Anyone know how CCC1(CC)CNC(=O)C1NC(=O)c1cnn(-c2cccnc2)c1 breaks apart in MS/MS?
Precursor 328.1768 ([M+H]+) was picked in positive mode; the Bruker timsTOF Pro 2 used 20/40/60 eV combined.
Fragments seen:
78.035, 32 [C5H4N+] / 79.042, 24 [C5H5N+] / 105.046, 30 [C6H5N2+] / 117.046, 86 / 140.108, 92 [C8H14NO+] / 144.057, 49 [C8H6N3+] / 171.068, 22 [C9H7N4+] / 172.052, 999 [C9H6N3O+] / 271.156, 408 [C15H19N4O+] / 310.167, 85 [C17H20N5O+] / 328.178, 997 [C17H22N5O2+]
CCS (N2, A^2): 193.8
